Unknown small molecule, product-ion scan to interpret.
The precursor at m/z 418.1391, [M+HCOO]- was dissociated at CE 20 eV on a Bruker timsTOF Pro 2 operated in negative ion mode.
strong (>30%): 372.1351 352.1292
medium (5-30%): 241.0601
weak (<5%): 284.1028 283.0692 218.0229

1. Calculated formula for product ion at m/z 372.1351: C17H18F4N3O2-
2. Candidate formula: C17H19F4N3O2
3. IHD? 8
4. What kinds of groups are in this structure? amide; aniline nitrogen; benzene ring; piperazine; trifluoromethyl; aryl fluoride
5. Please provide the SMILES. O=C(CNc1cc(C(F)(F)F)ccc1F)N1CCN(C(=O)C2CC2)CC1
6. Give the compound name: 1-(4-cyclopropanecarbonylpiperazin-1-yl)-2-{[2-fluoro-5-(trifluoromethyl)phenyl]amino}ethan-1-one
